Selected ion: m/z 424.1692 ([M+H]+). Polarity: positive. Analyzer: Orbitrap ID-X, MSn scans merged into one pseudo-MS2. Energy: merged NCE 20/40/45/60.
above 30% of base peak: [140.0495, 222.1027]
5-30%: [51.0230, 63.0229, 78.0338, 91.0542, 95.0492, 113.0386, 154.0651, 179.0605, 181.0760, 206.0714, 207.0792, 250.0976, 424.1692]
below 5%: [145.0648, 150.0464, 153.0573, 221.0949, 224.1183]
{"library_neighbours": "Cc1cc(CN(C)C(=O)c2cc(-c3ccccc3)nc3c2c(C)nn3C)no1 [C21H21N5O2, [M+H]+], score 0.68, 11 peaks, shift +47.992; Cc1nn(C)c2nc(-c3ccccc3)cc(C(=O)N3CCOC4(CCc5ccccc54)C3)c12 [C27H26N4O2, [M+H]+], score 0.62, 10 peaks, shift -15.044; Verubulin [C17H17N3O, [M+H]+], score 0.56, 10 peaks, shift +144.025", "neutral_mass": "423.1619", "formula": "C21H19F2N7O", "smiles": "c1(-c2cc(C(=O)N3CCn4c(nnc4C(F)F)C3)c3c(C)nn(C)c3n2)ccccc1"}
